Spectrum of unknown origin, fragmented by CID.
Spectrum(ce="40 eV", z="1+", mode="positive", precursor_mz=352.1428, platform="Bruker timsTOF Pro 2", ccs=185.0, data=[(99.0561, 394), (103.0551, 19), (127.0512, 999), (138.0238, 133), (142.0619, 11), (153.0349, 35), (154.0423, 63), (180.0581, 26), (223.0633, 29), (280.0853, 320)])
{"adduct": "[M+H]+", "formula": "C17H22ClN3O3", "smiles": "CC1(C)COC(c2cccc(Cl)c2)CN1CCN1C(=O)CNC1=O"}
